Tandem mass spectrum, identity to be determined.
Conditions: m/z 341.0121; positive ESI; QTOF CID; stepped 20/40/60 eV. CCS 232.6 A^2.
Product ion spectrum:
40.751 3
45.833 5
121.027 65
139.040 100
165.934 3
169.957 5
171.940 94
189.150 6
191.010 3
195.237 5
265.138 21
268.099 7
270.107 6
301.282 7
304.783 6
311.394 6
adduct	[M+H]+
formula	C13H13BrN2O4
name	5-{[1-(4-bromo-1H-pyrrol-2-yl)-N-methylformamido]methyl}-2-methylfuran-3-carboxylic acid
smiles	Cc1oc(CN(C)C(=O)c2cc(Br)c[nH]2)cc1C(=O)O
